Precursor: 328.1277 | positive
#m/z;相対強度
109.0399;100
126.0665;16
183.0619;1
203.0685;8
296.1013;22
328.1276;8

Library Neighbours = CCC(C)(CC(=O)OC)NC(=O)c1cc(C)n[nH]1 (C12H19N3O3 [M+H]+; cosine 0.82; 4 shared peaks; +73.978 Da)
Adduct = [M+H]+
Neutral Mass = 327.1195
Formula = C15H16F3N3O2
Smiles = COCC(NC(=O)c1cnn(C)c1)c1cccc(C(F)(F)F)c1
Instrument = Bruker timsTOF Pro 2
Collision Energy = 20 eV
Ccs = 175.1
